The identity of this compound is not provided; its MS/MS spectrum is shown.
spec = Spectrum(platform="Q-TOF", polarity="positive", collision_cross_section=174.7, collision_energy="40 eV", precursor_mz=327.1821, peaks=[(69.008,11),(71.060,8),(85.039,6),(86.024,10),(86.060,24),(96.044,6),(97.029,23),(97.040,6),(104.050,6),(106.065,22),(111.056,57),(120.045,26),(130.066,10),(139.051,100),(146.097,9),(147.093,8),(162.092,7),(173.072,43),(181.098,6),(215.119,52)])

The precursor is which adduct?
[M+H]+
What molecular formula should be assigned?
C18H22N4O2
Assigned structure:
CC(C)c1noc(CCCC(=O)N(CCC#N)c2ccccc2)n1
